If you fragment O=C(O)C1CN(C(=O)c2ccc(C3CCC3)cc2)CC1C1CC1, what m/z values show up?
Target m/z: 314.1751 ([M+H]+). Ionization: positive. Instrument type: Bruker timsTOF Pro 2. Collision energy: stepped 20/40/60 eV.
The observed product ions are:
mass,int (%),Annotation
131.050,100,C9H7O+
159.081,99,C11H11O+
314.175,48,C19H24NO3+
103.055,30,C8H7+
77.039,8,C6H5+
Ion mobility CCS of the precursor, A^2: 180.9
